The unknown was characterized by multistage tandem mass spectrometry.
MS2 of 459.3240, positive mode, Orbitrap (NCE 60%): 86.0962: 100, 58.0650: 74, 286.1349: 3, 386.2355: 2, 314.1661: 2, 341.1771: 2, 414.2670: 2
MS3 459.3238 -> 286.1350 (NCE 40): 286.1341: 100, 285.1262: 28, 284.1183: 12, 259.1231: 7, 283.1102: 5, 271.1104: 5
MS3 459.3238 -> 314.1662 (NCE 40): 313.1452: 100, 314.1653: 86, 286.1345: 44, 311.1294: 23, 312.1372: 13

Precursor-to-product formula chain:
C28H39N6+ -(C9H23N3)-> C19H16N3+
C28H39N6+ -(C7H19N3)-> C21H20N3+
Q: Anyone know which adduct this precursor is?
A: [M+H]+
Q: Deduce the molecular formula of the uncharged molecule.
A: C28H38N6
Q: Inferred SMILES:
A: Cc1cc(NCCCN(C)C)c2ccc3c(ccc4c(NCCCN(C)C)cc(C)nc43)c2n1
